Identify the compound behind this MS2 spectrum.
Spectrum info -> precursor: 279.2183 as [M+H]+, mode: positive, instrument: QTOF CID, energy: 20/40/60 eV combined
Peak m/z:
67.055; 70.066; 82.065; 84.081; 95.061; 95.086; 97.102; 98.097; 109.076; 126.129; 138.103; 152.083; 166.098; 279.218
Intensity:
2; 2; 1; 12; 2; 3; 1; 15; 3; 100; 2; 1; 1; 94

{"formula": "C15H26N4O", "groups": "amide; tertiary amine; piperidine; pyrazole", "smiles": "CCC1CCCCN1CC(=O)Nc1c(C)nn(C)c1C"}
